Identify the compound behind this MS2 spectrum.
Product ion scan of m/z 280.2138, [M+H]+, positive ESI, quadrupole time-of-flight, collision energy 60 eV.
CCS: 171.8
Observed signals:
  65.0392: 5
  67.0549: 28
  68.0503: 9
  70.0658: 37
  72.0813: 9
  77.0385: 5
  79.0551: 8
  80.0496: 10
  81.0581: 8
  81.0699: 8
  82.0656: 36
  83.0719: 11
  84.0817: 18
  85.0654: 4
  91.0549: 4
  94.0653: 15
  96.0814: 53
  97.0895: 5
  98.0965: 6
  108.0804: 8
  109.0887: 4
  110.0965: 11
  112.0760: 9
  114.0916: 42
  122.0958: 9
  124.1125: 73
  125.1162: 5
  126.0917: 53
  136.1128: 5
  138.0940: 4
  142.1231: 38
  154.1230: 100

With [M+H]+ as the ion type, we get M = 280.2138 - 1.0073 = 279.2065.
A 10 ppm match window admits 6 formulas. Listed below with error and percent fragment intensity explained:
C11H26FN5O2 -1.9 ppm, 30%
C14H25N5O +2.2 ppm, 99%
C12H30N3O2P -3.7 ppm, 28%
C11H29N5OS -9.9 ppm, 27%
Assigned: C14H25N5O; ppm error +2.2; rings + double bonds 5.
MS2 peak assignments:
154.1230 C9H16NO+, loss of C5H10N4
142.1231 C8H16NO+, loss of C6H10N4
126.0917 C7H12NO+, loss of C7H14N4
124.1125 C8H14N+, loss of C6H12N4O
114.0916 C6H12NO+, loss of C8H14N4
96.0814 C6H10N+, loss of C8H16N4O
82.0656 C5H8N+, loss of C9H18N4O
70.0658 C4H8N+, loss of C10H18N4O
67.0549 C5H7+, loss of C9H19N5O
Cleavage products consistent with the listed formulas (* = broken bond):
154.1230 *CN1CC(C)OC2(CCC2)C1
142.1231 *N1CC(C)OC2(CCC2)C1
126.0917 *C1CN(*)CC2(CCC2)O1
67.0549 *CC1(*)CCC1
Conclusion: 8-[(1-tert-butyl-1H-1,2,3,4-tetrazol-5-yl)methyl]-6-methyl-5-oxa-8-azaspiro[3.5]nonane, C14H25N5O, C1N(Cc2nnnn2C(C)(C)C)CC(C)OC12CCC2.
